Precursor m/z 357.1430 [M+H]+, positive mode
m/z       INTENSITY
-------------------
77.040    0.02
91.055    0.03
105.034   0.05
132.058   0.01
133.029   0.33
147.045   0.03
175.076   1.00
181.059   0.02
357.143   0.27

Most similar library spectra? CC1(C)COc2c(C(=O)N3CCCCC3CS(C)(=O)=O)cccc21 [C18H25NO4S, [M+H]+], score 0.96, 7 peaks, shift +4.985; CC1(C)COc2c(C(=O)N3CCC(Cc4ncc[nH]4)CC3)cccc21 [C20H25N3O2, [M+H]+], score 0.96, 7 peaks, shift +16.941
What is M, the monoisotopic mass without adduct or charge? 356.1348
Candidate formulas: C17H19F3N2O3 (+2.7 ppm), C21H22FO2P (+4.4 ppm), C13H26FN2O4PS (+6.3 ppm), C14H20N4O7 (+7.1 ppm); 79 CHNOPSFCl formulas within 10 ppm
Formula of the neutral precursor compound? C17H19F3N2O3
Fragment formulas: 175.076 C11H11O2+; 133.029 C8H5O2+; 105.034 C7H5O+
Which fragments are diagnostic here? 105.034 = benzoyl
List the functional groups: amide, lactam, benzene ring, piperazine, trifluoromethyl
In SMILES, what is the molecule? CC1(C)COc2c(C(=O)N3CCN(CC(F)(F)F)C(=O)C3)cccc21
What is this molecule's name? 4-(3,3-dimethyl-2,3-dihydro-1-benzofuran-7-carbonyl)-1-(2,2,2-trifluoroethyl)piperazin-2-one
Instrument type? Bruker timsTOF Pro 2
Collision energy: 20/40/60 eV combined
Collision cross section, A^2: 180.8
